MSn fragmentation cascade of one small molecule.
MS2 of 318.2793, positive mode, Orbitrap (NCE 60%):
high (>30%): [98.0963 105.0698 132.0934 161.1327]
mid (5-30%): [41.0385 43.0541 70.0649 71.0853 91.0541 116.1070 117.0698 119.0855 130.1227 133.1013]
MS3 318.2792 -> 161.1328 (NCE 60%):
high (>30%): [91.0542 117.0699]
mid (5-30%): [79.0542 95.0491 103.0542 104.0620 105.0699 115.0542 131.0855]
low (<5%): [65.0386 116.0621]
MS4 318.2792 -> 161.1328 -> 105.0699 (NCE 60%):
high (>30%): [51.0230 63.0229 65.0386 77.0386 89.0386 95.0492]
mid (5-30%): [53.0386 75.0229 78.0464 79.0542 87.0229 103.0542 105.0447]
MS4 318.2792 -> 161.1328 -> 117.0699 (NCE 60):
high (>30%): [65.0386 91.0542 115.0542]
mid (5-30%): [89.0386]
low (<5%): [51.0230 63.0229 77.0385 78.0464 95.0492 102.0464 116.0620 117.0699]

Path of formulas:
C21H36NO+ -(C9H19NO)-> C12H17+ -(C4H8)-> C8H9+
C21H36NO+ -(C9H19NO)-> C12H17+ -(C3H8)-> C9H9+
What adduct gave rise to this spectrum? [M+H]+
Elemental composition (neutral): C21H35NO
How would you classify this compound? Phenylpropanes
Please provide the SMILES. CCC(C)(C)c1ccc(CC(C)CN2CC(C)OC(C)C2)cc1
Name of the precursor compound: Amorolfine
